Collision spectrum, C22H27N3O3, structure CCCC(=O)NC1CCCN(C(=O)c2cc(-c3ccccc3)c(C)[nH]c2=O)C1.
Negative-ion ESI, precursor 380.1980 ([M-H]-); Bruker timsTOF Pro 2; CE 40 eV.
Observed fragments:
- +++ [above 30% of base peak]: 184.077 [C12H10NO-] / 292.146 [C18H18N3O-] / 293.130 [C18H17N2O2-] / 310.157 [C18H20N3O2-] / 380.199 [C22H26N3O3-]
- ++ [5-30%]: 86.062 [C4H8NO-] / 87.045 / 169.135 [C9H17N2O-] / 182.061 [C12H8NO-] / 209.073 [C13H9N2O-] / 210.055 [C13H8NO2-] / 227.082 [C13H11N2O2-]
